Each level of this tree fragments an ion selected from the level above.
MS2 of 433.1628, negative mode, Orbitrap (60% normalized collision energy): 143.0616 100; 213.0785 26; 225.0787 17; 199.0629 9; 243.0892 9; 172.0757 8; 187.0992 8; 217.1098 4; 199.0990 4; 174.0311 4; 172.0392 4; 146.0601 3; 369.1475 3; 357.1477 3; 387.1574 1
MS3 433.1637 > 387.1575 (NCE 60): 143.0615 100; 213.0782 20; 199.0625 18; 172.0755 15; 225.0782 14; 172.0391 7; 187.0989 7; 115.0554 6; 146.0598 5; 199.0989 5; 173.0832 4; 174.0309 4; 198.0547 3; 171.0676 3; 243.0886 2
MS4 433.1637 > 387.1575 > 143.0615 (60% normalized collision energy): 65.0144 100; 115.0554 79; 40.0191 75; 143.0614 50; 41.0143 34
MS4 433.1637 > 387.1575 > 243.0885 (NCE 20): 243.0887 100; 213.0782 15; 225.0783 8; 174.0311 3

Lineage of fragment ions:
C22H21N6O4- -(CH2O2)-> C21H19N6O2- -(C12H12N4O2)-> C9H7N2-
C22H21N6O4- -(CH2O2)-> C21H19N6O2- -(C9H8N2)-> C12H11N4O2-
ADDUCT	[M+HCOO]-
FORMULA	C21H20N6O2
SMILES	O=C(Nc1ccc2nc(N3CCOCC3)[nH]c2c1)c1cn[nH]c1-c1ccccc1
NAME	N-[2-(morpholin-4-yl)-1H-1,3-benzodiazol-5-yl]-3-phenyl-1H-pyrazole-4-carboxamide
